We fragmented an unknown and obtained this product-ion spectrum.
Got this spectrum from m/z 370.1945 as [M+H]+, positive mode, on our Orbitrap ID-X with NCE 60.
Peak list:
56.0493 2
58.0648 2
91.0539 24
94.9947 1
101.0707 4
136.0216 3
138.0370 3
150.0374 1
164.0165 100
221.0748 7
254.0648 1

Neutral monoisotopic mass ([M+H]+): 370.1945 - 1.0073 = 369.1872 Da
There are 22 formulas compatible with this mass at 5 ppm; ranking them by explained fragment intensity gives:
C18H28FN3O2S -3.8 ppm, 100%
C21H27N3OS -0.7 ppm, 99%
C13H23N9O4 -0.2 ppm, 95%
C10H24FN9O5 -3.3 ppm, 79%
Tied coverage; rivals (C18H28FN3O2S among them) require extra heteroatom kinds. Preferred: C21H27N3OS, -0.7 ppm, RDBE 10.
Fragment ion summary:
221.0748 C11H13N2OS+, loss of C10H15N
164.0165 C8H6NOS+, loss of C13H22N2
136.0216 C7H6NS+, loss of C14H22N2O
91.0539 C7H7+, loss of C14H21N3OS; benzyl/tropylium
Identify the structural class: Thienopyrroles
Candidate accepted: CC(C)N(CCCNC(=O)c1cc2sccc2n1C)Cc1ccccc1, C21H27N3OS.
